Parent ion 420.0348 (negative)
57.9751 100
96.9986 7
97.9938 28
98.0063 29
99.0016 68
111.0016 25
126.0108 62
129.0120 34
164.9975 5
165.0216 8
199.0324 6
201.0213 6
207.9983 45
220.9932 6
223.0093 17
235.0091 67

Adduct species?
[M-H]-
What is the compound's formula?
C19H17Cl2N3O2S
Structure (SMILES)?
O=C(CSc1ncc(CO)n1Cc1ccc(Cl)cc1)Nc1cccc(Cl)c1
MS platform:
Orbitrap ID-X
Which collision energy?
60% (normalized)
